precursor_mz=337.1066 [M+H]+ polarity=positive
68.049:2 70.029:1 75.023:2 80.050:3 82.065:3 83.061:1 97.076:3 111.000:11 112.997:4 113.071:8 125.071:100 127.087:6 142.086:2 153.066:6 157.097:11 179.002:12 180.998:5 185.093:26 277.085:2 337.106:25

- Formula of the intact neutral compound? C15H17ClN4O3
- Can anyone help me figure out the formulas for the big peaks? 179.002 C8H4ClN2O+, 157.097 C7H13N2O2+, 127.087 C6H11N2O+, 125.071 C6H9N2O+, 113.071 C5H9N2O+, 111.000 C6H4Cl+, 80.050 C5H6N+
- Groups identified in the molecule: amide, methoxy, benzene ring, piperazine, aryl chloride
- Please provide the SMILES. COCC(=O)N1CCN(c2nc(-c3cccc(Cl)c3)no2)CC1
- Name: 1-{4-[3-(3-chlorophenyl)-1,2,4-oxadiazol-5-yl]piperazin-1-yl}-2-methoxyethan-1-one
- Instrument: Bruker timsTOF Pro 2
- Collision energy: 20/40/60 eV combined
- Collision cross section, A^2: 180.0
